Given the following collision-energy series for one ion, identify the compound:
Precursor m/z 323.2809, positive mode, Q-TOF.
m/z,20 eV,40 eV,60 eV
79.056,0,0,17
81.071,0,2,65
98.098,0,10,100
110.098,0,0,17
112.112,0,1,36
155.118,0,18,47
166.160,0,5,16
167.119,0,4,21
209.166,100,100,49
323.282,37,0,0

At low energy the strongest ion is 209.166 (C12H21N2O+), but at high energy 98.098 (C6H12N+) outgrows it.
Adduct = [M+H]+
Formula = C18H34N4O
Smiles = CC(NC(=O)NC1CCCCC1N)C1CCCN(C2CCC2)C1
Name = rac-3-[(1R,2R)-2-aminocyclohexyl]-1-[1-(1-cyclobutylpiperidin-3-yl)ethyl]urea
